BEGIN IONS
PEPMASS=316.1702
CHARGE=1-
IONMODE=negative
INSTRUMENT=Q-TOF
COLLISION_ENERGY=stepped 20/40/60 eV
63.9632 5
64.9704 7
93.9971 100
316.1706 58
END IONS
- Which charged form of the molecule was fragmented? [M-H]-
- Theoretical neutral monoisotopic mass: 317.1773
- Possible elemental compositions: C14H27N3O3S (+0.5 ppm), C19H24FNO2 (-5.1 ppm), C12H26F3N3OS (+8.2 ppm); 20 CHNOPSFCl formulas within 10 ppm
- What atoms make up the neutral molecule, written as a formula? C14H27N3O3S
- Precursor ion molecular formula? C14H26N3O3S-
- Fragment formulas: 93.9971 CH4NO2S-; 64.9704 HO2S-; 63.9632 O2S-
- In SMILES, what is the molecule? CNS(=O)(=O)NCC(=O)N1CCCC1CC1CCCCC1
